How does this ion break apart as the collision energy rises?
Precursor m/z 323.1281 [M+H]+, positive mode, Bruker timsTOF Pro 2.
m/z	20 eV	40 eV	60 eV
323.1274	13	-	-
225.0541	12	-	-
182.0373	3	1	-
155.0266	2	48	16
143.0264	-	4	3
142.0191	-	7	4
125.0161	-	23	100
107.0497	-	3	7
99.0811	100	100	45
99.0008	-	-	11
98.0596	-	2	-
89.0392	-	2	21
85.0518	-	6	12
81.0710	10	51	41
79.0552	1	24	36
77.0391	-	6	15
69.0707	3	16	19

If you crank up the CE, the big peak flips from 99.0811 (C6H11O+) to 125.0161 (C7H6Cl+).
FRAGMENTS: 225.0541 C9H10ClN4O+, 155.0266 C8H8ClO+, 125.0161 C7H6Cl+, 99.0811 C6H11O+, 99.0008 C5H4Cl+, 89.0392 C7H5+, 85.0518 C2H5N4+, 81.0710 C6H9+
FORMULA: C15H19ClN4O2
SMILES: Cc1ccc(Cl)cc1OCc1nnnn1CC1CCOCC1
